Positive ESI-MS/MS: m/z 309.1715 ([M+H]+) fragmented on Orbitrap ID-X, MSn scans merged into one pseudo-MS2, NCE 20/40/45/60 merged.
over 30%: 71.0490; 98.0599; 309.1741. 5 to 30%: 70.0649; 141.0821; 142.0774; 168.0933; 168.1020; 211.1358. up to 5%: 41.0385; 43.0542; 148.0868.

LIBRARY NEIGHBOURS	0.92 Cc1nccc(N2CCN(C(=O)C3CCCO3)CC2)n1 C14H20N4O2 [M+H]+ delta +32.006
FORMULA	C15H21FN4O2
PRECURSOR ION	C15H22FN4O2+
SMILES	CCc1ncnc(N2CCN(C(=O)C3CCCO3)CC2)c1F
